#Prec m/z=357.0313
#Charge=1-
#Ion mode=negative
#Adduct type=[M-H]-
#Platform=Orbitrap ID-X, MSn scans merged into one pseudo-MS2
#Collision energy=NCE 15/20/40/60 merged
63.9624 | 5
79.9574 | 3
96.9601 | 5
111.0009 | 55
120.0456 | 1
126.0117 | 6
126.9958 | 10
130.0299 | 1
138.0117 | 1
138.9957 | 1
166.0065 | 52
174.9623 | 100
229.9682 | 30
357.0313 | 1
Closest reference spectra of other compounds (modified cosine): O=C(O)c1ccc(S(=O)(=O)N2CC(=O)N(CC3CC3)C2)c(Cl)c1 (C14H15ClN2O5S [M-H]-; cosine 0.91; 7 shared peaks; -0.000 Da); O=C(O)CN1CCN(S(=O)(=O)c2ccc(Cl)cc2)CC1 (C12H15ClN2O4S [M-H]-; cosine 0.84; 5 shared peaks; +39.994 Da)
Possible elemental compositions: C16H12ClN4O2P (-0.2 ppm), C14H15ClN2O5S (-1.2 ppm), C11H9F2N6O4P (-1.5 ppm), C7H18Cl2F2N6S2 (+1.8 ppm), C8H18F3N2O4PS2 (-3.3 ppm); 83 CHNOPSFCl formulas within 5 ppm
Formula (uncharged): C14H15ClN2O5S
Assigned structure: O=C(O)c1ccc(S(=O)(=O)N2CC(=O)N(CC3CC3)C2)cc1Cl
